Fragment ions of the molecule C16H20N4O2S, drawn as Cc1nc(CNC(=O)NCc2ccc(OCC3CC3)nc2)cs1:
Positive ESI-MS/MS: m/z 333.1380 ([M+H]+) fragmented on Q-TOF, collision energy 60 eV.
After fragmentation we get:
Large [30-100%]: 112.0222 / 108.0450 / 70.9958
Medium [5-30%]: 80.0502
Small [0-5%]: 133.0401 / 151.0509
